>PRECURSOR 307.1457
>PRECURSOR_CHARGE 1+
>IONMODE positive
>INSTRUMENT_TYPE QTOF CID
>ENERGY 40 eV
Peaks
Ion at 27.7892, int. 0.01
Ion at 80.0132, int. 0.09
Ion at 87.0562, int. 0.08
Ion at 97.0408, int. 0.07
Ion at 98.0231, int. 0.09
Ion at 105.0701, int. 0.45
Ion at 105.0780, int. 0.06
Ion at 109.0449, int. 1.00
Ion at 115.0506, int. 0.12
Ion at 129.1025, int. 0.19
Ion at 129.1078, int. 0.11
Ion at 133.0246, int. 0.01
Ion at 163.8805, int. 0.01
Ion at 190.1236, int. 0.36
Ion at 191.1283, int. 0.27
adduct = [M+H-NH3]+
neutral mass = 323.1645
formula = C16H22FN3O3
fragments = 129.1025 C6H13N2O+, 115.0506 C4H7N2O2+, 109.0449 C7H6F+, 98.0231 C4H4NO2+, 87.0562 C3H7N2O+, 80.0132 C4H2NO+
groups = amide; benzene ring; aryl fluoride
smiles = CCC(C)NC(=O)C(CC(N)=O)NC(=O)Cc1cccc(F)c1
